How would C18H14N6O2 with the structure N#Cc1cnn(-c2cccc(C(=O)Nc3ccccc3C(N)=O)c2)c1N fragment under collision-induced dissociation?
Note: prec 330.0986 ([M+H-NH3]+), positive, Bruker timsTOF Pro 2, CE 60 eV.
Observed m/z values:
156.056=999 C9H6N3+
129.045=550
90.034=307 C6H4N+
183.066=301 C10H7N4+
118.053=160 C7H6N2+
182.059=122
102.034=120 C7H4N+
141.045=77 C9H5N2+
117.045=69 C7H5N2+
166.040=65 C10H4N3+
146.024=52 C8H4NO2+
142.051=43 C9H6N2+
Ion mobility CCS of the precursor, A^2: 187.1
